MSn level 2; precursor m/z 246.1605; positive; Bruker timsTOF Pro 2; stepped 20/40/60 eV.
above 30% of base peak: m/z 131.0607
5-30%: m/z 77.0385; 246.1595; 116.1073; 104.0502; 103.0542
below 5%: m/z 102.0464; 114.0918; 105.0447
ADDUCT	[M+H]+
NEUTRAL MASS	245.1528
DIAGNOSTIC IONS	77.0385 = phenyl
FORMULA	C14H19N3O
SMILES	CC1CCOCCN1Cc1ccc2cn[nH]c2c1
